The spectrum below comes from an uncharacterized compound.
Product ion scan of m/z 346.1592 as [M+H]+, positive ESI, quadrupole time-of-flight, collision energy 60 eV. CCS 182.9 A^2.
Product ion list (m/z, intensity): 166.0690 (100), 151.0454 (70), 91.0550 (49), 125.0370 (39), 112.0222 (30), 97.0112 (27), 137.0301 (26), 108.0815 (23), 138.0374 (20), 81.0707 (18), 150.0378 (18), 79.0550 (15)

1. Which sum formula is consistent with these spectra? C18H23N3O2S
2. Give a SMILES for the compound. n1c(CN(CC)C(=O)c2cccc(OC)n2)sc2c1CCC(C)C2
